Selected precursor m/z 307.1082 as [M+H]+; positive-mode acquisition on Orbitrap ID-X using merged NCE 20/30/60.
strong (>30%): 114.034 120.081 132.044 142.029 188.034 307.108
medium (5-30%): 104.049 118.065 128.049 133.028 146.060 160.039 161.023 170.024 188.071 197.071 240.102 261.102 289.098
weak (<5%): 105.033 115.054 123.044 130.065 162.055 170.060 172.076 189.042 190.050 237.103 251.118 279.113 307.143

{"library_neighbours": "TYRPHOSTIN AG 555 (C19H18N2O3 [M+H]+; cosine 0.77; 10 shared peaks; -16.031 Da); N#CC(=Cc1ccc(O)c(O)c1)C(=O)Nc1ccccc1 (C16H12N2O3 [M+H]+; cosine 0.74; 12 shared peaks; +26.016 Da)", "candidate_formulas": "C11H19F4O3P (+0.4 ppm), C18H14N2O3 (+1.6 ppm), C6H14F4N8S (+3.6 ppm); 26 CHNOPSFCl formulas within 5 ppm", "formula": "C18H14N2O3", "fragments": "188.034 C10H6NO3+, 142.029 C9H4NO+, 120.081 C8H10N+", "class": "Phenylpropanoids and polyketides > Cinnamic acids and derivatives > Hydroxycinnamic acids and derivatives", "smiles": "N#CC(=Cc1ccc(O)c(O)c1)C(=O)N1CCc2ccccc21", "name": "Tyrphostin AG 528"}
